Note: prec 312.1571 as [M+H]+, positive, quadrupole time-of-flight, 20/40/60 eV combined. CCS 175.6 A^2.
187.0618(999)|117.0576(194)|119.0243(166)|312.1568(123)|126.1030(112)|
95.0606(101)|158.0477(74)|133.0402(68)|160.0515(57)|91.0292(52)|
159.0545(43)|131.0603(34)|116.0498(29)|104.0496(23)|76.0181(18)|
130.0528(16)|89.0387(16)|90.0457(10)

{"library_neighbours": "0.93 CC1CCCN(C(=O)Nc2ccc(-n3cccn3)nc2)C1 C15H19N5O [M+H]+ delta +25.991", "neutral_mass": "311.1495", "formula": "C15H17N7O", "fragments": "187.0618 C9H7N4O+, 160.0515 C8H6N3O+, 133.0402 C7H5N2O+, 126.1030 C6H12N3+, 119.0243 C6H3N2O+, 95.0606 C5H7N2+, 91.0292 C5H3N2+", "smiles": "CN(Cc1cnn(C)c1)C(=O)Nc1ccc(-n2cccn2)nc1", "name": "3-methyl-3-[(1-methyl-1H-pyrazol-4-yl)methyl]-1-[6-(1H-pyrazol-1-yl)pyridin-3-yl]urea"}
